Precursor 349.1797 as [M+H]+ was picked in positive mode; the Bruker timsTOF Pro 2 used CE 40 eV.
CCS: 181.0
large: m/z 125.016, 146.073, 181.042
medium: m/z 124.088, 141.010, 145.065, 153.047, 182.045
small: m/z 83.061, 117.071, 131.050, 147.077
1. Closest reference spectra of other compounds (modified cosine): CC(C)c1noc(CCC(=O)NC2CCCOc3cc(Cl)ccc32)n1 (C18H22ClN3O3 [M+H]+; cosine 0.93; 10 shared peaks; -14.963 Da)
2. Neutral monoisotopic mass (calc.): 348.1717
3. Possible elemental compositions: C18H25ClN4O (+2.1 ppm), C18H27F3OS (-3.0 ppm), C15H28F4O2S (-6.3 ppm), C16H29O6P (+6.5 ppm); 52 CHNOPSFCl formulas within 10 ppm
4. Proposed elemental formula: C18H25ClN4O
5. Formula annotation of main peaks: 181.042 C10H10ClO+, 125.016 C7H6Cl+, 124.088 C6H10N3+
6. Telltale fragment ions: 125.016 = chlorobenzyl
7. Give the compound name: 8-chloro-N-[2-(dimethylamino)-2-(1-methyl-1H-pyrazol-4-yl)ethyl]-2,3,4,5-tetrahydro-1-benzoxepin-5-amine
8. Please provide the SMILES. CN(C)C(CNC1CCCOc2cc(Cl)ccc21)c1cnn(C)c1
